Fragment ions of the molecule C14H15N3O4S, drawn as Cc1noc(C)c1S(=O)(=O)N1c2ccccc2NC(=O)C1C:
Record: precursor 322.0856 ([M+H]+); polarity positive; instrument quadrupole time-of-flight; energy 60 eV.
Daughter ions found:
**high (above 30% of base peak)** 119.0608
**mid (5-30%)** 92.0497,133.0765
**low (below 5%)** 102.0344,129.0449,147.0561,143.0617
